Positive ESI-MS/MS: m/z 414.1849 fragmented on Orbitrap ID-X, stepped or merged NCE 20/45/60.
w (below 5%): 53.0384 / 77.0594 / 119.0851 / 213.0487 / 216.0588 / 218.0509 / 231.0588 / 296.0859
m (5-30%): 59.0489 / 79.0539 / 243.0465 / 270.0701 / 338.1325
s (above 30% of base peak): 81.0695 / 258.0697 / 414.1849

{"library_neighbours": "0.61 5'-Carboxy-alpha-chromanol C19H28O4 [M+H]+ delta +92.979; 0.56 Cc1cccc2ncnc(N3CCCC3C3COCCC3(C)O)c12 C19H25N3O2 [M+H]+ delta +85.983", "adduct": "[M+H]+", "candidate_formulas": "C22H27N3O3S (+0.8 ppm), C22H25ClFN5 (-1.5 ppm), C19H28FN3O4S (-2.0 ppm), C13H32N7O2PS2 (-4.9 ppm); 59 CHNOPSFCl formulas within 5 ppm", "formula": "C22H27N3O3S", "rdbe": "11", "name": "CD38 inhibitor 1", "smiles": "COCCOC1CCC(Nc2cc(=O)n(C)c3ccc(-c4cncs4)cc23)CC1"}
